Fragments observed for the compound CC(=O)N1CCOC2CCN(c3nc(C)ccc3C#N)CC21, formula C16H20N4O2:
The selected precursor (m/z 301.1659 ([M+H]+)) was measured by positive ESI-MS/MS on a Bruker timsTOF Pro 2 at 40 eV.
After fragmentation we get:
strong (>30%): 146.072 [C8H8N3+] 198.103 [C12H12N3+] 216.114 [C12H14N3O+] 259.156 [C14H19N4O+]
medium (5-30%): 86.061 [C4H8NO+] 100.076 [C5H10NO+] 112.077 [C6H10NO+] 114.092 [C6H12NO+] 117.046 [C7H5N2+] 126.093 [C7H12NO+] 171.092 [C11H11N2+] 172.089 [C10H10N3+] 182.084 [C12H10N2+] 183.083 186.103 [C11H12N3+] 197.096 200.119 [C12H14N3+] 301.167 [C16H21N4O2+]
CCS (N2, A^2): 165.5
